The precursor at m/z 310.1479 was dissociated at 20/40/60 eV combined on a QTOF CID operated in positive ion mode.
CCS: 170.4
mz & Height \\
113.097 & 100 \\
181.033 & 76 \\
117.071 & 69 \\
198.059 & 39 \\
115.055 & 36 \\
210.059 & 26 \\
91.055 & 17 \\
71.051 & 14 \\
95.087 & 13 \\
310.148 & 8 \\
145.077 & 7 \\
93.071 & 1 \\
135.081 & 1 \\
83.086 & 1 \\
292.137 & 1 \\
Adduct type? [M+H]+
What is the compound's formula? C16H23NO3S
Which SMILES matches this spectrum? CC(NS(=O)(=O)c1ccc2c(c1)CCC2)C1CCCOC1
Name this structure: N-[1-(oxan-3-yl)ethyl]-2,3-dihydro-1H-indene-5-sulfonamide
